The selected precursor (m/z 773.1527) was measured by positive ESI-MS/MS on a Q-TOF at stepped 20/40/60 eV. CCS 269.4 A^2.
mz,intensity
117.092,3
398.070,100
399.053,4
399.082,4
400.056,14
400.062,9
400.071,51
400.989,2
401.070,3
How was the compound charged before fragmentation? [2M+Na]+. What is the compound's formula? C17H20Cl2FNO3. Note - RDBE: 7. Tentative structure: O=C(c1cc(F)c(Cl)cc1Cl)N(CC1CCCO1)CC1CCCO1. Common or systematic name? 2,4-dichloro-5-fluoro-N,N-bis[(oxolan-2-yl)methyl]benzamide.
